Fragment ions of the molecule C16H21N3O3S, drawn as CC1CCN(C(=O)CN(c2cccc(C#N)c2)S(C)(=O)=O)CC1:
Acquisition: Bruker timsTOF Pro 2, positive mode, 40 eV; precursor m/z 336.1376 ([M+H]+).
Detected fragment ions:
131.061:100[C8H7N2+] 128.108:7[C7H14NO+] 126.092:4[C7H12NO+] 111.105:4[C7H13N+] 100.113:2[C6H14N+]
Collision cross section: 176.5
